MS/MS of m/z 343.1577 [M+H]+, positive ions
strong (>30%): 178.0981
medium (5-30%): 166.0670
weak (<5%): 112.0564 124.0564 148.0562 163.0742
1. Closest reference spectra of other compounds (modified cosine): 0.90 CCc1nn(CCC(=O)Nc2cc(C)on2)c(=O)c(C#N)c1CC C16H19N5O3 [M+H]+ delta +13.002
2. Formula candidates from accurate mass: C12H27ClN4O3S (+3.5 ppm), C18H19FN4O2 (+3.6 ppm), C15H29ClFO3P (-6.6 ppm), C13H17F3N8 (-7.0 ppm), C13H28ClN2O4P (+8.5 ppm); 54 CHNOPSFCl formulas within 10 ppm
3. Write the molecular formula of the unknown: C18H19FN4O2
4. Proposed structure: CCc1nn(CCC(=O)Nc2ccc(F)cc2)c(=O)c(C#N)c1CC
5. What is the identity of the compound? 3-(5-cyano-3,4-diethyl-6-oxo-1,6-dihydropyridazin-1-yl)-N-(4-fluorophenyl)propanamide
6. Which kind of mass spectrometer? Bruker timsTOF Pro 2
7. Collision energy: 40 eV
8. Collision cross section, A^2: 187.6
